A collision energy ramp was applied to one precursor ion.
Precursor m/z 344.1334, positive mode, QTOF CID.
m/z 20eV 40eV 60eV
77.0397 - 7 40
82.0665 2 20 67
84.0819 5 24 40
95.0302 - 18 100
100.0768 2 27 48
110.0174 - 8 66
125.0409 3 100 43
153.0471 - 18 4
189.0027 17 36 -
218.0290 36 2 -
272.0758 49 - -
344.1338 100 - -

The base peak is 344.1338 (C16H23FNO4S+) when the collision energy is low and 95.0302 (C6H4F+) when it is high.
Question: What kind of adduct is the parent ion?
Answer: [M+H]+
Question: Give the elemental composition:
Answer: C16H22FNO4S
Question: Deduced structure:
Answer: c1c(S(=O)(=O)N2CCC(OCC3CC3)CC2)ccc(F)c1OC
